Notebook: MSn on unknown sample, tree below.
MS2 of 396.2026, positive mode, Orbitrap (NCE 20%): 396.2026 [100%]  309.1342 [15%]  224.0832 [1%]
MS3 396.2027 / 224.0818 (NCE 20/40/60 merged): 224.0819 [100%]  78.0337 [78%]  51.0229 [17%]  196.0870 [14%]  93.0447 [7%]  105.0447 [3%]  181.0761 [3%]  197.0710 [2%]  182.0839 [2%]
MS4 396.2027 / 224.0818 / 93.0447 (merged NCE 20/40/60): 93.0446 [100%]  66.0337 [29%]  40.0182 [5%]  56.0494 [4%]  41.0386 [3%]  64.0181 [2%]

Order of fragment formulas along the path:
C21H26N5O3+, minus C8H16N2O2 gives C13H10N3O+, minus C8H5NO gives C5H5N2+
ADDUCT	[M+H]+
FORMULA	C21H25N5O3
NAME	N-[3-(MORPHOLIN-4-YL)PROPYL]-2-{2-OXO-3-PHENYL-1H,2H,3H-IMIDAZO[4,5-B]PYRIDIN-1-YL}ACETAMIDE
SMILES	O=C(Cn1c(=O)n(-c2ccccc2)c2ncccc21)NCCCN1CCOCC1
